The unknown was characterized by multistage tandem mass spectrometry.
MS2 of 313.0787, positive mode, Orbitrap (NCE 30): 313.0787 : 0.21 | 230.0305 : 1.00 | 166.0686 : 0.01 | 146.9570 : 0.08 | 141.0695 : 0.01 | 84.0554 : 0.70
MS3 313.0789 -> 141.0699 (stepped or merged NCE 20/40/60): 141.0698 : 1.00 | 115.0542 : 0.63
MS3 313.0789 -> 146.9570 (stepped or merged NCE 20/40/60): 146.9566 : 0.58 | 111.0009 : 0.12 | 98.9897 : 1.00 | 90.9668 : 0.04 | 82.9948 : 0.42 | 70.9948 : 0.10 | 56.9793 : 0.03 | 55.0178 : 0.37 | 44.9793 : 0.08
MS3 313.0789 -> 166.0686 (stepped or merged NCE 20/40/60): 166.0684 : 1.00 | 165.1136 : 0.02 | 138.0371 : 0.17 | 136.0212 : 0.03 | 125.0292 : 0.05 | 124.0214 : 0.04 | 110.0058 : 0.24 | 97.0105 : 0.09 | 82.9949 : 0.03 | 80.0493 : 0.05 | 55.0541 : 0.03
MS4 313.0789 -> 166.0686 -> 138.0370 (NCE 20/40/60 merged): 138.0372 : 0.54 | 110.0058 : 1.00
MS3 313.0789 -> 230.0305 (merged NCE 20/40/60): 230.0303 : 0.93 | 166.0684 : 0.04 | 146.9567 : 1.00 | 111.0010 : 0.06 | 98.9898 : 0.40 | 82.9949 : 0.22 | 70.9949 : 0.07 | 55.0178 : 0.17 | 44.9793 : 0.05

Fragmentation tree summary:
C12H17N4O2S2+ -(C8H14N4)-> C4H3O2S2+
C12H17N4O2S2+ -(C3H5N3)-> C9H12NO2S2+
{"adduct": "[M+H]+", "formula": "C12H16N4O2S2", "smiles": "O=S(=O)(c1cccs1)N1CCCCC1c1nncn1C", "name": "2-(4-METHYL-4H-1,2,4-TRIAZOL-3-YL)-1-(THIOPHENE-2-SULFONYL)PIPERIDINE"}
